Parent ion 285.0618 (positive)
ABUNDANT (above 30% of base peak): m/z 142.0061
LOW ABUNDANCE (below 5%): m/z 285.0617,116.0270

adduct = [M+H]+
neutral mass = 284.0539
candidate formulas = C10H12ClF3N2O2 (+2.1 ppm), C14H9FN4S (+4.7 ppm), C9H15F2N2O2PS (-5.2 ppm), C16H7F3N2 (-5.7 ppm); 44 CHNOPSFCl formulas within 10 ppm
formula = C10H12ClF3N2O2
groups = amide; alcohol; trifluoromethyl; aryl chloride
smiles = Cn1cc(Cl)cc1C(=O)NCC(C)(O)C(F)(F)F
instrument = Bruker timsTOF Pro 2
collision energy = 20 eV
ccs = 155.7
